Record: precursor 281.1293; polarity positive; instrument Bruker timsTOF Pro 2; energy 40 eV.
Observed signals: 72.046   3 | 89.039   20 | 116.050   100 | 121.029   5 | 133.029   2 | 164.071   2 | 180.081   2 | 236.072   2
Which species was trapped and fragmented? [M+H]+. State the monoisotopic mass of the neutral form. 280.1212. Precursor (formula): C17H17N2O2+. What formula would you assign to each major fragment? 121.029 C7H5O2+, 116.050 C8H6N+, 89.039 C7H5+, 72.046 C3H6NO+. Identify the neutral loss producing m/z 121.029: C10H12N2. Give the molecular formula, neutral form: C17H16N2O2. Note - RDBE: 11. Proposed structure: C(#N)c1cccc(COc2ccccc2C(=O)N(C)C)c1. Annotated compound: 2-[(3-cyanophenyl)methoxy]-N,N-dimethylbenzamide.
